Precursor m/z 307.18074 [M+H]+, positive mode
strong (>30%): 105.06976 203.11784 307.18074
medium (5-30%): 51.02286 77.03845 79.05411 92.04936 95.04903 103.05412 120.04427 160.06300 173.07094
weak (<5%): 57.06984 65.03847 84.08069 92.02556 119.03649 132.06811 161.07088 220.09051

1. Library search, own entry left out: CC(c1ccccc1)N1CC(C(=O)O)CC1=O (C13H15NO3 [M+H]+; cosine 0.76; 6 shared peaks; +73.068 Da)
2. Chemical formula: C20H22N2O
3. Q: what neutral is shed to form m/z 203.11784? C8H8
4. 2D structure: CCCCc1nc2ccccc2c(=O)n1CCc1ccccc1
5. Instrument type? Orbitrap ID-X, MSn scans merged into one pseudo-MS2
6. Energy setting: stepped or merged NCE 20/30/40/60
